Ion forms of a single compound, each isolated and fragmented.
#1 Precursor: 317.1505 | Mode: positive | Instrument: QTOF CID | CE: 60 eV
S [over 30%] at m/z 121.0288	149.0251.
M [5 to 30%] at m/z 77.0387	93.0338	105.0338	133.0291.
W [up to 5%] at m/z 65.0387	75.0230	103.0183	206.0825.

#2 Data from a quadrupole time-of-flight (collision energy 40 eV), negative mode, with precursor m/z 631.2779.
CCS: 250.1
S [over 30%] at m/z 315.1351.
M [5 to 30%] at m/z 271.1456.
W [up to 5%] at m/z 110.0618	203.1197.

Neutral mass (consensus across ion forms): 316.1432 from 317.1505 as [M+H]+; 316.1426 from 631.2779 as [2M-H]-
Molecular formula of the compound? C17H20N2O4
Product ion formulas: from the [M+H]+ precursor, 149.0251 C8H5O3+; 133.0291 C8H5O2+; 121.0288 C7H5O2+; 105.0338 C7H5O+; 93.0338 C6H5O+
Proposed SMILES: C(=O)(C1CC1)N1CCCN(C(=O)c2cccc(C(=O)O)c2)CC1
